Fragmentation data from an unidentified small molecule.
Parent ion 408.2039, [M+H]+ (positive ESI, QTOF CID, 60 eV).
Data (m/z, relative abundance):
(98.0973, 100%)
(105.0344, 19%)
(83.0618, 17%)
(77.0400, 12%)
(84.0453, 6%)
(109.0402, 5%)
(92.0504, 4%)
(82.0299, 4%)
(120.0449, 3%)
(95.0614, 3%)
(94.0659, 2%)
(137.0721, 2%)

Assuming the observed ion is [M+H]+, M is 408.2039 - 1.0073 = 407.1966 Da.
86 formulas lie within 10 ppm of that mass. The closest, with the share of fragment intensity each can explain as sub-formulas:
C19H26FN5O4 -0.6 ppm, 100%
C20H30N3O4P -1.9 ppm, 100%
C22H25N5O3 +2.2 ppm, 100%
Rather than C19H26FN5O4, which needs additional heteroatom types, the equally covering C22H25N5O3 is selected (+2.2 ppm, RDBE 13).
Reading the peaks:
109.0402 C5H5N2O+, loss of C17H21N3O2
105.0344 C7H5O+, loss of C15H21N5O2
98.0973 C6H12N+, loss of C16H14N4O3
92.0504 C6H6N+, loss of C16H20N4O3
84.0453 C4H6NO+, loss of C18H20N4O2
83.0618 C4H7N2+, loss of C18H19N3O3
77.0400 C6H5+, loss of C16H21N5O3; phenyl
Substructures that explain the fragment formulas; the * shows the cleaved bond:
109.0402 *c1nc(C2CC2)no1
98.0973 *C1CCCCCN1*
77.0400 *c1ccccc1
The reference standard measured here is 3-(3-cyclopropyl-1,2,4-oxadiazol-5-yl)-1-[2-(5-phenyl-1,2,4-oxadiazol-3-yl)azepan-1-yl]propan-1-one, C22H25N5O3, O=C(CCc1nc(C2CC2)no1)N1CCCCCC1c1noc(-c2ccccc2)n1.
